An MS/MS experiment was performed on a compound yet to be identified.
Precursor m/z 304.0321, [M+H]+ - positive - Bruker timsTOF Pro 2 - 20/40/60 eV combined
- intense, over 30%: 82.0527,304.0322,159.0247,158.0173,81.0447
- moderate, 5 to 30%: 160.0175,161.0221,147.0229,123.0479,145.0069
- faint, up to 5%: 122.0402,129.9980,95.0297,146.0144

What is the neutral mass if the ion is [M+H]+? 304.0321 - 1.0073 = 303.0248 Da.
formula_candidates=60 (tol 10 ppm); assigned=C11H11ClFN3O2S; error=+1.2 ppm; rdbe=7
Main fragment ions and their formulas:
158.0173 C7H6ClFN+, loss of C4H6N2O2S
147.0229 C4H7N2O2S+, loss of C7H5ClFN
145.0069 C4H5N2O2S+, loss of C7H7ClFN
129.9980 C6H4ClF+, loss of C5H8N3O2S
122.0402 C7H5FN+, loss of C4H7ClN2O2S
82.0527 C4H6N2+, loss of C7H6ClFNO2S
81.0447 C4H5N2+, loss of C7H7ClFNO2S
Conclusion: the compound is CN(c1ccc(F)c(Cl)c1)S(=O)(=O)c1cnn(C)c1, formula C11H11ClFN3O2S.
